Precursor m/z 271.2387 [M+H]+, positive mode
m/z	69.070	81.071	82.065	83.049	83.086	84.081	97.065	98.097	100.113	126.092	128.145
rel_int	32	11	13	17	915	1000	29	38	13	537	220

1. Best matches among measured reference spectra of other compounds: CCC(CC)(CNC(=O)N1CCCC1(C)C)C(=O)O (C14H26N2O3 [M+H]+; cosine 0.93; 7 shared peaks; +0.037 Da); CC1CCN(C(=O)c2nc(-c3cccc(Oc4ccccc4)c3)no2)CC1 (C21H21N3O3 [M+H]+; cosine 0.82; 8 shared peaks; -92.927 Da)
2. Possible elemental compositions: C15H30N2O2 (+2.6 ppm)
3. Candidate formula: C15H30N2O2
4. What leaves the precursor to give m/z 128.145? C7H13NO2
5. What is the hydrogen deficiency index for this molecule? 2
6. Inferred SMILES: CC(C)CC(CCO)CNC(=O)N1CCCC1(C)C
7. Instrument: Bruker timsTOF Pro 2
8. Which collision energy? 40 eV
9. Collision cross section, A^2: 169.9
